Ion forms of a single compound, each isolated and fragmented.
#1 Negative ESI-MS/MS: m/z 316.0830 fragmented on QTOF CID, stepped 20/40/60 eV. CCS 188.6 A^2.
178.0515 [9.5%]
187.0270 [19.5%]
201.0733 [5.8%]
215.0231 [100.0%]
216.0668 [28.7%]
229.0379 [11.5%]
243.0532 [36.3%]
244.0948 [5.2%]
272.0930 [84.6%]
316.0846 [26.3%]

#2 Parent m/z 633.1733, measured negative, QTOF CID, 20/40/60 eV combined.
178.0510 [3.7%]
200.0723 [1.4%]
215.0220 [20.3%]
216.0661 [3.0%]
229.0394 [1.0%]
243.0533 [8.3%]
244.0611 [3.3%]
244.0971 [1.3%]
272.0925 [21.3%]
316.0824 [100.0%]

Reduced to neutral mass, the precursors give 317.0903 from 316.0830 as [M-H]-; 317.0903 from 633.1733 as [2M-H]-.
Formula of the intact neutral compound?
C16H15NO6
Product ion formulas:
from the [2M-H]- precursor, 316.0824 C16H14NO6-, 272.0925 C15H14NO4-, 244.0611 C13H10NO4-, 178.0510 C9H8NO3-
Inferred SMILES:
Cc1oc(CNC(=O)c2ccc3c(c2)OCCO3)cc1C(=O)O
